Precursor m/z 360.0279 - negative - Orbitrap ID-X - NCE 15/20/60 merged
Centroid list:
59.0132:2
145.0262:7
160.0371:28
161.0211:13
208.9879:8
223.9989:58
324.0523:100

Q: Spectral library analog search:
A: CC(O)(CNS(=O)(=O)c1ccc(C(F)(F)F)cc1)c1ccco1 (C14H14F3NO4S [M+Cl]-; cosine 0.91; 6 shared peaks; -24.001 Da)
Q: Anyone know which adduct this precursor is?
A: [M+Cl]-
Q: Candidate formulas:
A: C18H15NOS2 (-3.1 ppm), C12H14F3NO4S (-3.3 ppm), C12H20ClNO3S2 (+3.6 ppm); 43 CHNOPSFCl formulas within 5 ppm
Q: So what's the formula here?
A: C12H14F3NO4S
Q: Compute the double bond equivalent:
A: 5
Q: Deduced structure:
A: O=S(=O)(NCC1(O)CCOC1)c1ccc(C(F)(F)F)cc1
